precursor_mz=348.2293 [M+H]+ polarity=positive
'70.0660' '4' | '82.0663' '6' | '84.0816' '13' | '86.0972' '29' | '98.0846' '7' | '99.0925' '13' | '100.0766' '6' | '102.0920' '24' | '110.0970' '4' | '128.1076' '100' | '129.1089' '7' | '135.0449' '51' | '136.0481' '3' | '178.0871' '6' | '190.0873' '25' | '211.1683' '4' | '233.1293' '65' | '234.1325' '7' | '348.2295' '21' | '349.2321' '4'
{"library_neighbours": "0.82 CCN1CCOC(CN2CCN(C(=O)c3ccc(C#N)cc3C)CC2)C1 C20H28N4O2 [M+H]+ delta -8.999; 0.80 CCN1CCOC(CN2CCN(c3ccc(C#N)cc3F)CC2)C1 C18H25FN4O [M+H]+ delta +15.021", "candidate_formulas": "C16H30FN3O4 (0.0 ppm), C19H29N3O3 (+3.3 ppm), C17H26FN7 (-3.9 ppm), C14H30ClN7O (+5.7 ppm), C19H32ClF2N (+8.3 ppm); 19 CHNOPSFCl formulas within 10 ppm", "formula": "C19H29N3O3", "fragments": "233.1293 C13H17N2O2+; 135.0449 C8H7O2+; 128.1076 C7H14NO+", "smiles": "CCN1CCOC(CN2CCN(Cc3cccc(C(=O)O)c3)CC2)C1", "instrument": "Bruker timsTOF Pro 2", "collision_energy": "40 eV"}
